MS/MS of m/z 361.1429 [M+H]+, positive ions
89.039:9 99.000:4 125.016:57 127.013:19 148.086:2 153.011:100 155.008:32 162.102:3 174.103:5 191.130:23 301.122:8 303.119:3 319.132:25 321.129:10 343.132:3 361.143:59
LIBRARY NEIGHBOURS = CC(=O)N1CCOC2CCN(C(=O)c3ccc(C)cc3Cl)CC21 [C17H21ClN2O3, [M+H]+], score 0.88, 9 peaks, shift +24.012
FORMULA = C18H21ClN4O2
SMILES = CC(=O)Nc1c[nH]nc1C1CCCN(C(=O)c2ccc(C)c(Cl)c2)C1
INSTRUMENT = Bruker timsTOF Pro 2
COLLISION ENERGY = stepped 20/40/60 eV
CCS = 184.3
